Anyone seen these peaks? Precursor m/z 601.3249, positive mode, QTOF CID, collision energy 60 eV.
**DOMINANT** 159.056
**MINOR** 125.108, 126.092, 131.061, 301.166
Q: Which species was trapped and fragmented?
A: [2M+H]+
Q: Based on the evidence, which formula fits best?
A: C16H20N4O2
Q: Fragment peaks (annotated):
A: 159.056 C9H7N2O+; 131.061 C8H7N2+; 126.092 C7H12NO+; 125.108 C7H13N2+
Q: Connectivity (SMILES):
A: CC(CN1CCCC1=O)NC(=O)c1ccc2c(c1)ncn2C
